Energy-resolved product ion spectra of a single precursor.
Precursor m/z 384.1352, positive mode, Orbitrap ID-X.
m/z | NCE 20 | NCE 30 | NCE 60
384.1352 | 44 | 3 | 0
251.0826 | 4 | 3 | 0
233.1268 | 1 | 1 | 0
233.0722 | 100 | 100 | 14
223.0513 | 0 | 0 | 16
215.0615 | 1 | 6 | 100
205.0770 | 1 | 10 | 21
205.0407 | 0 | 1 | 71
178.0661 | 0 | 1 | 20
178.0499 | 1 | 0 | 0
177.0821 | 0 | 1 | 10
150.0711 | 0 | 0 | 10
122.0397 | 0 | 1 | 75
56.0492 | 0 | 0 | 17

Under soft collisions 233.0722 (C12H10FN2O2+) leads; under hard collisions 215.0615 (C12H8FN2O+) leads.
1. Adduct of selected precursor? [M+H]+
2. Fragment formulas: 233.0722 C12H10FN2O2+, 215.0615 C12H8FN2O+, 205.0770 C11H10FN2O+, 205.0407 C10H6FN2O2+
3. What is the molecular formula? C20H18FN3O4
4. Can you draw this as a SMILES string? CCOc1cn(-c2ccc(F)cc2)nc1C(=O)Nc1ccc2c(c1)OCCO2
